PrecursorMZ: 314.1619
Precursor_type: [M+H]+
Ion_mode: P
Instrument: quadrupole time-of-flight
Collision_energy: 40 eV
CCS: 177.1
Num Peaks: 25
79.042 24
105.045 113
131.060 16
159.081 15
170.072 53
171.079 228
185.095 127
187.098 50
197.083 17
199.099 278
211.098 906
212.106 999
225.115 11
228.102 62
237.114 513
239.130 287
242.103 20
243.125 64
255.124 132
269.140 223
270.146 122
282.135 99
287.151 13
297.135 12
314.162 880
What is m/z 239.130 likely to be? C14H15N4+
Predicted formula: C16H19N5O2
Functional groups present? amide; methoxy; pyridine; pyrrolidine; pyrimidine
Propose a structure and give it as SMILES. COC1CC(C(N)=O)N(c2cc(C)nc(-c3ccncc3)n2)C1
What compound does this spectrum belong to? (2S,4S)-4-methoxy-1-[6-methyl-2-(pyridin-4-yl)pyrimidin-4-yl]pyrrolidine-2-carboxamide
